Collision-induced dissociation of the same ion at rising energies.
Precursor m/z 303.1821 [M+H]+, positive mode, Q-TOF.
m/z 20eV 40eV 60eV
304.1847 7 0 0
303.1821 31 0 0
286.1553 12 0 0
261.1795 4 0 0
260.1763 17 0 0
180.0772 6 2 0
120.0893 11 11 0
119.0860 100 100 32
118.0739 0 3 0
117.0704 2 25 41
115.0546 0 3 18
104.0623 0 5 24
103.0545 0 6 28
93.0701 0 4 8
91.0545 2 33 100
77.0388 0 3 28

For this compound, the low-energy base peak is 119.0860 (C9H11+) and the high-energy base peak is 91.0545 (C7H7+).
fragments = 286.1553 C16H20N3O2+, 119.0860 C9H11+, 117.0704 C9H9+, 115.0546 C9H7+, 104.0623 C8H8+, 103.0545 C8H7+, 91.0545 C7H7+, 77.0388 C6H5+
formula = C16H22N4O2
smiles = CCc1ccccc1CNC(=O)Nc1ccn(CCOC)n1
